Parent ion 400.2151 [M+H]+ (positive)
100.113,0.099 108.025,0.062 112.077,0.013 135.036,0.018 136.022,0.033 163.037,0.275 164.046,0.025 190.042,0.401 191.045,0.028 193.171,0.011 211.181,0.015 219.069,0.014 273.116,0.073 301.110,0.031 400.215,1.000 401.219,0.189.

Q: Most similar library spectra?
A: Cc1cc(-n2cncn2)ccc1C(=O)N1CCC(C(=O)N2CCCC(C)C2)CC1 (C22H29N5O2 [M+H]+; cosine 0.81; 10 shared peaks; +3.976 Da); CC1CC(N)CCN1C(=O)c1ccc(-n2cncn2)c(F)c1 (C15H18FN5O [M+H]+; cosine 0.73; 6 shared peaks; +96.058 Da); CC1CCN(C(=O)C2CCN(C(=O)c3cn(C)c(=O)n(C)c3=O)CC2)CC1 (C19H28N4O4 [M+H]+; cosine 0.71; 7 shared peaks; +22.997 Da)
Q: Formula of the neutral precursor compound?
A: C21H26FN5O2
Q: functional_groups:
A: amide, benzene ring, piperidine, aryl fluoride
Q: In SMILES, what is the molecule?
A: CC1CCCN(C(=O)C2CCN(C(=O)c3ccc(-n4cncn4)c(F)c3)CC2)C1
Q: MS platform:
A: Bruker timsTOF Pro 2
Q: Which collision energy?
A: stepped 20/40/60 eV
Q: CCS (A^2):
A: 214.3
